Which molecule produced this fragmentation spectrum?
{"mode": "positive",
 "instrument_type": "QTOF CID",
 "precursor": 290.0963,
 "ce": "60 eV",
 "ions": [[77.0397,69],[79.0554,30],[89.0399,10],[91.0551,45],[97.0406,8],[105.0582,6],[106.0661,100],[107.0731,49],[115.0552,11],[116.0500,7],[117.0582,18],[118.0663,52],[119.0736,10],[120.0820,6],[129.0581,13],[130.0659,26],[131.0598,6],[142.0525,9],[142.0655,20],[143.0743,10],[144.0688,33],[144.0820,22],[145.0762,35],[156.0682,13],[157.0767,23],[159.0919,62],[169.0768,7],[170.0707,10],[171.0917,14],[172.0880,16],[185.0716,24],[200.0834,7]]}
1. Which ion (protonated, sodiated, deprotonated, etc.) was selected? [M+H]+
2. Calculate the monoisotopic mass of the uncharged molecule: 289.0885
3. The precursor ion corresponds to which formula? C14H16N3O2S+
4. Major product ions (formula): 159.0919 C10H11N2+; 145.0762 C9H9N2+; 144.0688 C9H8N2+; 118.0663 C8H8N+; 106.0661 C7H8N+; 91.0551 C7H7+; 79.0554 C6H7+; 77.0397 C6H5+
5. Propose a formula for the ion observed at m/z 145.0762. C9H9N2+
6. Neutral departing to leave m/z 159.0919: C4H5NO2S
7. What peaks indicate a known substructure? 77.0397 = phenyl
8. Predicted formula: C14H15N3O2S
9. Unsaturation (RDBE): 9
10. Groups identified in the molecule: amide; thioether; benzene ring; pyrimidine
11. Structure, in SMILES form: CSCC(=O)Nc1ccc(Oc2ncccn2)cc1C
